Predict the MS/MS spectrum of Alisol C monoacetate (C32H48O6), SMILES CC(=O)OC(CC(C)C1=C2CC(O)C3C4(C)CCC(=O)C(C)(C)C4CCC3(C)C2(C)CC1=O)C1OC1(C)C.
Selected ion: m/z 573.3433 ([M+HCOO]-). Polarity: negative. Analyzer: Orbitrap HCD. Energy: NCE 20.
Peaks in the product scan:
44.9976 (373, CHO2-), 59.0132 (470, C2H3O2-), 449.3043 (25, C30H41O3-), 509.3274 (999, C32H45O5-), 527.3394 (34, C32H47O6-), 573.3421 (34)
